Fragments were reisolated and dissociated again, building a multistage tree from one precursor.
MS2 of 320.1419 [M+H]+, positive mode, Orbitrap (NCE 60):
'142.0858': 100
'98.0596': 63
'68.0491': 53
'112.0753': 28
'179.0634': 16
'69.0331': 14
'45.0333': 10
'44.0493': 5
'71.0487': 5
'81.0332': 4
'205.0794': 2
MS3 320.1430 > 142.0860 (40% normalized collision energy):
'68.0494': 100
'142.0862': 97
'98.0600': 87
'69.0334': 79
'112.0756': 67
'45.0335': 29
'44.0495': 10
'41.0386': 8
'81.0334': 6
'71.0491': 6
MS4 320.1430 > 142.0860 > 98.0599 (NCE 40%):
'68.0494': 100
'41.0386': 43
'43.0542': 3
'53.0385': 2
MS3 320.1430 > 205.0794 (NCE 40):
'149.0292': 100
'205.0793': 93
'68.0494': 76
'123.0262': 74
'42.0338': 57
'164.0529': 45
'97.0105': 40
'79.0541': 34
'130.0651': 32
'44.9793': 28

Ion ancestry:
C16H22N3O2S+ -(C9H10N2S)-> C7H12NO2+ -(C2H4O)-> C5H8NO+
C16H22N3O2S+ -(C5H9NO2)-> C11H13N2S+
1. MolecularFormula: C16H21N3O2S
2. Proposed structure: Cc1nn(CCNC(=O)C2CCOC2)c(C)c1-c1cccs1
